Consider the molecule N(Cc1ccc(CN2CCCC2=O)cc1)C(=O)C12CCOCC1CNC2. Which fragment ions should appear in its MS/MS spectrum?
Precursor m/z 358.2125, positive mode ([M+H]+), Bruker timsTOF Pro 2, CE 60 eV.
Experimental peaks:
>30%: [188.1074 [C12H14NO+] / 126.0911 [C7H12NO+] / 105.0696 [C8H9+] / 97.0649 [C6H9O+] / 132.0807 [C9H10N+] / 79.0542 [C6H7+] / 120.0802 [C8H10N+] / 103.0542 [C8H7+]]
5-30%: [154.0864 [C8H12NO2+] / 82.0641 [C5H8N+] / 91.0546 [C7H7+] / 160.1116 [C11H14N+]]
CCS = 179.3
